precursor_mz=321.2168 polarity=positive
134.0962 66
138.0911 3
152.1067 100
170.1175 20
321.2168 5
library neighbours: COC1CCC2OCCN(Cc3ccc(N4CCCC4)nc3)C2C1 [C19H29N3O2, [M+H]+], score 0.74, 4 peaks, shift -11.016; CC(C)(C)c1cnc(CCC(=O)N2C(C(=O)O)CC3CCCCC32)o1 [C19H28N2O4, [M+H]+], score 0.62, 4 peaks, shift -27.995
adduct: [M+H]+
neutral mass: 320.2100
candidate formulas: C16H30F2N2S (-0.8 ppm), C13H29ClN6O (+1.2 ppm), C18H28N2O3 (-1.5 ppm), C11H28N8OS (-3.6 ppm); 7 CHNOPSFCl formulas within 5 ppm
formula: C18H28N2O3
name: Dap-NE
smiles: COC(C1CCCN1)C(C)C(=O)NC(C)C(O)c1ccccc1
instrument: Orbitrap ID-X
collision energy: 15% (normalized)
